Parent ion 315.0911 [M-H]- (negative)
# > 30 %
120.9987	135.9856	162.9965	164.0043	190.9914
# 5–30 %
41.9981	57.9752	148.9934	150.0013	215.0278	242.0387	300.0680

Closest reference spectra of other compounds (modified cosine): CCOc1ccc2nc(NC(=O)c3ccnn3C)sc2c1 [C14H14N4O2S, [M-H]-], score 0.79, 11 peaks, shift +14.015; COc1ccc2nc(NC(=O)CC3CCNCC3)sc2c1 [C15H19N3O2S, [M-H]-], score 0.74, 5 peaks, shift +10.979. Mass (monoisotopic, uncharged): 316.0994. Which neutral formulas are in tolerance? C12H14F2N4O4 (+0.2 ppm), C13H18FN2O4P (-1.4 ppm), C15H16N4O2S (-3.2 ppm), C12H18Cl2N6 (+4.4 ppm); 28 CHNOPSFCl formulas within 5 ppm. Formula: C15H16N4O2S. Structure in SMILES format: CCn1nc(C)cc1C(=O)Nc1nc2ccc(OC)cc2s1. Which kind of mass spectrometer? Orbitrap ID-X. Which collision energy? NCE 60%.
